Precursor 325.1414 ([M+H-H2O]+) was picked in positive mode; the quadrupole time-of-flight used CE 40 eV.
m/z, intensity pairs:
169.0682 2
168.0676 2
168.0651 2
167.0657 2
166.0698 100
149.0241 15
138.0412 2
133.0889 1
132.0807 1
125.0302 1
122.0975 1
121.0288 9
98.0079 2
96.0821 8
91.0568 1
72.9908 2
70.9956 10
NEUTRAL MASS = 342.1436
PRECURSOR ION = C16H25N2OS2+
FORMULA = C16H26N2O2S2
GROUPS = amide; thiazole
SMILES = CCC(C)(C)NC(=O)CS(=O)Cc1csc(C2CCCC2)n1
NAME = 2-[(2-cyclopentyl-1,3-thiazol-4-yl)methanesulfinyl]-N-(2-methylbutan-2-yl)acetamide
